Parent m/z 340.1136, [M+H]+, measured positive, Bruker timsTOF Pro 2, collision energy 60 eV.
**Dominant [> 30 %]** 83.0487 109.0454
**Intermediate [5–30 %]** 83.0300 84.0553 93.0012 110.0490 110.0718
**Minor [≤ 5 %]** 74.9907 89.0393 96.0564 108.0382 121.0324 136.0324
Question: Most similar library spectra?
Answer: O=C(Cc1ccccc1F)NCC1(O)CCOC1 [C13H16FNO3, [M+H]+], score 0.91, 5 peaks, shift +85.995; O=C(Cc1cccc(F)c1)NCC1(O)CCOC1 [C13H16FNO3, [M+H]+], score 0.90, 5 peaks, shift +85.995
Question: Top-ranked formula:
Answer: C15H18FN3O3S
Question: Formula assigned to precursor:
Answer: C15H19FN3O3S+
Question: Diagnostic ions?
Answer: 109.0454 = fluorobenzyl
Question: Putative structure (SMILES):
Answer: c1(CC(=O)Nc2ccn(CCS(=O)(=O)CC)n2)cccc(F)c1
Question: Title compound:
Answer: N-{1-[2-(ethanesulfonyl)ethyl]-1H-pyrazol-3-yl}-2-(3-fluorophenyl)acetamide
